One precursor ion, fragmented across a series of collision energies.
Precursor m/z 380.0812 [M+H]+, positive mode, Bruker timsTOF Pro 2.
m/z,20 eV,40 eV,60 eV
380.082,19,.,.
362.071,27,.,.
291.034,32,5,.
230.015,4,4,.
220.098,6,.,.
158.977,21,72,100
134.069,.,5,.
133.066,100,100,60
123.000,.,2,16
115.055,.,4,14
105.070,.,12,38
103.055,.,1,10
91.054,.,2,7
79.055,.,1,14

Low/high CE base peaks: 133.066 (C9H9O+) / 158.977 (C7H5Cl2+).
Q: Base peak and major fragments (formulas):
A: 362.071 C19H18Cl2NO2+, 158.977 C7H5Cl2+, 133.066 C9H9O+, 123.000 C7H4Cl+, 115.055 C9H7+, 105.070 C8H9+, 79.055 C6H7+
Q: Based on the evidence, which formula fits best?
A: C19H19Cl2NO3
Q: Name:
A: N-[(3,4-dichlorophenyl)methyl]-N-(2-hydroxyethyl)-3,4-dihydro-1H-2-benzopyran-1-carboxamide
Q: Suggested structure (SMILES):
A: Clc1ccc(CN(CCO)C(=O)C2OCCc3ccccc32)cc1Cl
